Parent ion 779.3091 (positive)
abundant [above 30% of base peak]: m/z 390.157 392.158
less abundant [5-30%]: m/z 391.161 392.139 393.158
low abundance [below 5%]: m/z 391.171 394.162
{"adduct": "[2M+H]+", "neutral_mass": "389.1506", "formula": "C20H24ClN3O3", "instrument": "Bruker timsTOF Pro 2", "collision_energy": "20 eV", "ccs": "262.7"}
